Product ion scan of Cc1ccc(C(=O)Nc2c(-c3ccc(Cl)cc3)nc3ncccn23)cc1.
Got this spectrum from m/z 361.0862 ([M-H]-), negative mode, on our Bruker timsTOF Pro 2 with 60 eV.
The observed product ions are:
92.025 0.31
105.032 0.73
175.007 0.25
178.054 0.48 C12H6N2-
191.049 0.20
205.062 0.43
206.071 1.00
Ion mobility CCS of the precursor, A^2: 189.3
